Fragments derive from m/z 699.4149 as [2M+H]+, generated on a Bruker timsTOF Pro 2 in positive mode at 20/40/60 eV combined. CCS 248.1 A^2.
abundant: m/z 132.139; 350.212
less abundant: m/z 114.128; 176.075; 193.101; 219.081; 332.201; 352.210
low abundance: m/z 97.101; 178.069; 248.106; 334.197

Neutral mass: 349.2035. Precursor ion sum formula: C30H63N6O8S2+. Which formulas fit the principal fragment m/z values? 332.201 C15H30N3O3S+, 193.101 C7H17N2O2S+, 176.075 C7H14NO2S+, 132.139 C7H18NO+, 114.128 C7H16N+. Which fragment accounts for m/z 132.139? C7H18NO+. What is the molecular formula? C15H31N3O4S. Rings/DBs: 2. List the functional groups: alcohol, sulfonamide, urea, piperidine. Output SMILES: CCC(CC)C(O)CNC(=O)NCC1CCN(S(C)(=O)=O)CC1.
